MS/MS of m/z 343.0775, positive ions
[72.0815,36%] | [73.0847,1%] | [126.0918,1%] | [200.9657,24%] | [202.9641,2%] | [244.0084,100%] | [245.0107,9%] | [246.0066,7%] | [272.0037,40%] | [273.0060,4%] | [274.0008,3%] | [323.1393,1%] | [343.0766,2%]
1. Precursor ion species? [M+H]+
2. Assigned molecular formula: C13H19BrN4O2
3. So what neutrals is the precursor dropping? C4H9N (pyrrolidine) to 272.0037
4. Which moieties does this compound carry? amide; pyrrolidine; pyrazole; aryl bromide
5. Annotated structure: Cc1c(Br)c(C(=O)NC(C)C(=O)N2CCCC2)nn1C
6. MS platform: Bruker timsTOF Pro 2
7. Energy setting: 20 eV
8. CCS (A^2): 173.4
